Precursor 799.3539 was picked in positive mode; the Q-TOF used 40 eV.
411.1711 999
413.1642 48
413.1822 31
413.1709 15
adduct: [2M+Na]+
formula: C21H28N2O3S
fragments: 411.1711 C21H28N2NaO3S+
